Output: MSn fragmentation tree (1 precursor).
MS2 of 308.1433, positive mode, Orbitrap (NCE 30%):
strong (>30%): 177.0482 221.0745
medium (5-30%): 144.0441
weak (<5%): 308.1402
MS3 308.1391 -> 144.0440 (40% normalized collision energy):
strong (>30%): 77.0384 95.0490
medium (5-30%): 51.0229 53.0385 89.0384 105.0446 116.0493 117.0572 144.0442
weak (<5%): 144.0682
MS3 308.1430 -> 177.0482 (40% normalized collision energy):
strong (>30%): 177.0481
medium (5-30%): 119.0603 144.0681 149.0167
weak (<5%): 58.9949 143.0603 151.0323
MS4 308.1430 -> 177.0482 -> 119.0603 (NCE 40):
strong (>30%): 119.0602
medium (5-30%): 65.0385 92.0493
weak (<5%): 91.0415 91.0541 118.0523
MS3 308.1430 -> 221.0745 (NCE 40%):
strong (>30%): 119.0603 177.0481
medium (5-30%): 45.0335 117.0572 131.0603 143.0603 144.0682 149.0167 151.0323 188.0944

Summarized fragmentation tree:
C15H22N3O2S+ -(C6H16N2OS)-> C9H6NO+
C15H22N3O2S+ -(C6H13NO2)-> C9H9N2S+ -(C2H2S)-> C7H7N2+
C15H22N3O2S+ -(C4H9NO)-> C11H13N2OS+
{"adduct": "[M+H]+", "formula": "C15H21N3O2S", "smiles": "CCCC(=O)NC(=S)Nc1ccccc1N1CCOCC1"}
